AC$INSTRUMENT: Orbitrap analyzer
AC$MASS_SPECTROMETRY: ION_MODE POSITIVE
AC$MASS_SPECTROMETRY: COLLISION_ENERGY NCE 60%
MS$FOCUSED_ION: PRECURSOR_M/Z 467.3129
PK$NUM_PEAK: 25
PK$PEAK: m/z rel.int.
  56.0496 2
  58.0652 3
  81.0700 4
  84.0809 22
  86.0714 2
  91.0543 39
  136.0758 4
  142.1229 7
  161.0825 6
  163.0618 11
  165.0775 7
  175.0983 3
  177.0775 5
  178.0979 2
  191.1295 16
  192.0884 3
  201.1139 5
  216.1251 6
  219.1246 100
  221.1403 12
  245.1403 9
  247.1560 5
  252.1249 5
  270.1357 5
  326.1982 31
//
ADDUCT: [M+H]+
FORMULA: C26H38N6O2
SMILES: CC(C)CNc1nc(N2CCN(CC3CCCOC3)CC2)ncc1C(=O)NCc1ccccc1
